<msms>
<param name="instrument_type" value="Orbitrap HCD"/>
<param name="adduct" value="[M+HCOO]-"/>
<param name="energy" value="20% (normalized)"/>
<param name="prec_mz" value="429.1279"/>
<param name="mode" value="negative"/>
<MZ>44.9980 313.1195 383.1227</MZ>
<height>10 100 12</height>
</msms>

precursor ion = C19H20F3N2O6-
formula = C18H19F3N2O4
rdbe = 9
groups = amide, alcohol, benzene ring, trifluoromethyl
smiles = O=C(NCC(O)(c1ccccc1)C(F)(F)F)c1coc(C2CCOCC2)n1
